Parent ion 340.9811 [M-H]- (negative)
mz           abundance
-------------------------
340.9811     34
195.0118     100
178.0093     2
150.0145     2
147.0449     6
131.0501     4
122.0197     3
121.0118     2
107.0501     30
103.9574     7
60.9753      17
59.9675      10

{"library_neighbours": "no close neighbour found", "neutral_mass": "341.9884", "formula": "C15H12Cl2O3S", "precursor_ion": "C15H11Cl2O3S-", "smiles": "Cc1ccc(S(=O)(=O)CC(=O)c2ccc(Cl)c(Cl)c2)cc1", "name": "1-(3,4-dichlorophenyl)-2-[(4-methylphenyl)sulfonyl]ethanone", "instrument": "Orbitrap ID-X, MSn scans merged into one pseudo-MS2", "collision_energy": "stepped or merged NCE 20/40/45/60"}
